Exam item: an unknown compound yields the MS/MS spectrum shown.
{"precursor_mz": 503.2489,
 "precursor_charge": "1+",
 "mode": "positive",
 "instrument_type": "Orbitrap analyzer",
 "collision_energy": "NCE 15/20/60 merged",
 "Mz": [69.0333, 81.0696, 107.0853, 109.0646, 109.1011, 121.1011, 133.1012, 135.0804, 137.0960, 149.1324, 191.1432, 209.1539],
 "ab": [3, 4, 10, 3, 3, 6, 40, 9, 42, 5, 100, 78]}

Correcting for [M+H]+, the parent compound comes out at 503.2489 - 1.0073 = 502.2416 Da.
How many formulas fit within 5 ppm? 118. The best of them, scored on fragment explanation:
C27H41Cl2FO3 -0.1 ppm, 100%
C19H35N8O6P -0.2 ppm, 100%
C24H38O11 +0.4 ppm, 100%
C25H42O6S2 -1.3 ppm, 100%
Tied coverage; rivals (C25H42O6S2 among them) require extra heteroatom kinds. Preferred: C24H38O11, +0.4 ppm, RDBE 6.
Main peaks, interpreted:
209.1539 C13H21O2+, loss of C11H18O9
191.1432 C13H19O+, loss of C11H20O10
149.1324 C11H17+, loss of C13H22O11
137.0960 C9H13O+, loss of C15H26O10
135.0804 C9H11O+, loss of C15H28O10
133.1012 C10H13+, loss of C14H26O11
121.1011 C9H13+, loss of C15H26O11
107.0853 C8H11+, loss of C16H28O11
81.0696 C6H9+, loss of C18H30O11
Molecule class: Fatty Acyls / Fatty acyl glycosides
Family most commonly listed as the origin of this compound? Fabaceae
Output: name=Salvionoside B; formula=C24H38O11; smiles=CC1=CC(=O)CC(C)(C)C1C=CC(C)OC1OC(CO)C(O)C(O)C1OC1OCC(O)(CO)C1O
